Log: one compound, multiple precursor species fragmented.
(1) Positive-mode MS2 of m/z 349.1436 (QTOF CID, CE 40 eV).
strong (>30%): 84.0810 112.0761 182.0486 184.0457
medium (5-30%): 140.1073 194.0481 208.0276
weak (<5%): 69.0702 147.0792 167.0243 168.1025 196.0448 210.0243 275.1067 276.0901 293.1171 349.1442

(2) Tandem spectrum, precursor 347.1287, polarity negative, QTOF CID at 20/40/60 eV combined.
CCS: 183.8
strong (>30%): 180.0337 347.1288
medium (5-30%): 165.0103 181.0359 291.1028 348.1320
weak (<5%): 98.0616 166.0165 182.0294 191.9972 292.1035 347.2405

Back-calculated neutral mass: 348.1363 from 349.1436 as [M+H]+, 348.1360 from 347.1287 as [M-H]-.
State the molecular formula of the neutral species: C17H21ClN4O2. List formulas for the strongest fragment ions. from the [M-H]- precursor, 291.1028 C14H16ClN4O-; 180.0337 C8H7ClN3-; 98.0616 C5H8NO-. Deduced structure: CCC(=O)N1CCCC(C(=O)Nc2nc3cccc(Cl)c3n2C)C1.
